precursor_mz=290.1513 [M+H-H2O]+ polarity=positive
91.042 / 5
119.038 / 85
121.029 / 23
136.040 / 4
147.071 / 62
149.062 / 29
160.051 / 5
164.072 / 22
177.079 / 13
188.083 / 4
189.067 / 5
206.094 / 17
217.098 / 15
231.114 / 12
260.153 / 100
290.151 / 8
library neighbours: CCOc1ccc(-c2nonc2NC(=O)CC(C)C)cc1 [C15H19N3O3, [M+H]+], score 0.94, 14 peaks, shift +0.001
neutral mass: 307.1532
formula: C15H21N3O4
precursor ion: C15H20N3O3+
fragments: 260.153 C15H20N2O2+, 206.094 C10H12N3O2+, 164.072 C9H10NO2+, 121.029 C7H5O2+, 119.038 C7H5NO+
smiles: Cc1cc(O)cc(=O)n1CC(=O)N1CC2OCCN(C)C2C1
instrument: Bruker timsTOF Pro 2
collision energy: stepped 20/40/60 eV
